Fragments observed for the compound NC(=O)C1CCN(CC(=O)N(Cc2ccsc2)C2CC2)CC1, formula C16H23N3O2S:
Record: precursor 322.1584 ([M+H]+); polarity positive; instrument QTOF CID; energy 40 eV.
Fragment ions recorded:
96.081 <118> (C6H10N+) / 97.011 <112> (C5H5S+) / 98.061 <149> (C5H8NO+) / 112.077 <95> (C6H10NO+) / 124.076 <78> (C7H10NO+) / 141.103 <999> (C7H13N2O+)
